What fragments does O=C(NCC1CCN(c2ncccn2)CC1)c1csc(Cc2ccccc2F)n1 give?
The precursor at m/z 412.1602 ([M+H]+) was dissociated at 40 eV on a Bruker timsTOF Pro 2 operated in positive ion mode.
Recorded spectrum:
pico 96.056 intens. 2 <C4H6N3+> | pico 108.056 intens. 28 <C5H6N3+> | pico 122.072 intens. 13 <C6H8N3+> | pico 134.072 intens. 3 | pico 148.087 intens. 5 <C8H10N3+> | pico 164.119 intens. 2 <C9H14N3+> | pico 174.103 intens. 5 <C10H12N3+> | pico 176.119 intens. 100 | pico 219.039 intens. 3 <C11H8FN2S+> | pico 220.023 intens. 74 <C11H7FNOS+> | pico 222.022 intens. 5 | pico 237.048 intens. 2 <C14H9N2S+> | pico 249.050 intens. 3 <C12H10FN2OS+> | pico 317.111 intens. 3 | pico 412.161 intens. 12 <C21H23FN5OS+>
Ion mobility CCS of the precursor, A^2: 201.5
